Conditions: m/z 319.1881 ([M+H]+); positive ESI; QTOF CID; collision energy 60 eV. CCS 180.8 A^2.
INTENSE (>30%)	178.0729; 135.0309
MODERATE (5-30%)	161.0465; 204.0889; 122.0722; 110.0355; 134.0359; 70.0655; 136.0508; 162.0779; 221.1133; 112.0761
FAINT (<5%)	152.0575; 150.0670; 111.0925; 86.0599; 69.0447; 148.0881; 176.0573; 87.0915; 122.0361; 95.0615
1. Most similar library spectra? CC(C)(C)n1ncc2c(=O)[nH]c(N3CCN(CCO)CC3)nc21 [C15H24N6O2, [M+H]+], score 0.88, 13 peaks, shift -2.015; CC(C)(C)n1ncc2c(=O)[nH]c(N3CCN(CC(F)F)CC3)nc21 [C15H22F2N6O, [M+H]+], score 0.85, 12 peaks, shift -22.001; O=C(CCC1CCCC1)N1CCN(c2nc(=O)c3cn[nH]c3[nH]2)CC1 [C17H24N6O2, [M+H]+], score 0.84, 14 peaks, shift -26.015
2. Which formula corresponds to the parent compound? C15H22N6O2
3. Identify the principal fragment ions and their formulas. 178.0729 C7H8N5O+, 161.0465 C7H5N4O+, 135.0309 C5H3N4O+
4. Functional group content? amide; piperazine; pyrazole; pyrimidine
5. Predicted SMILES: CC(=O)N1CCN(c2nc3c(cnn3C(C)(C)C)c(=O)[nH]2)CC1
